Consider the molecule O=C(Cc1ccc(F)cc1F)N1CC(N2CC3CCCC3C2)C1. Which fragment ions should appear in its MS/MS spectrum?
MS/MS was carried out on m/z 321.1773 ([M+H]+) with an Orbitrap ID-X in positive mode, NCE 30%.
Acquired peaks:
idx,peak_mz,Height,assignment
1,56.0495,42,C3H6N+
2,112.1119,27,C7H14N+
3,124.1120,112,C8H14N+
4,136.1120,58,C9H14N+
5,150.1276,999,C10H16N+
6,166.1465,65,C10H18N2+
7,167.1544,30,C10H19N2+
8,212.0883,72,C11H12F2NO+
9,278.1357,21,C16H18F2NO+
10,321.1773,336,C18H23F2N2O+
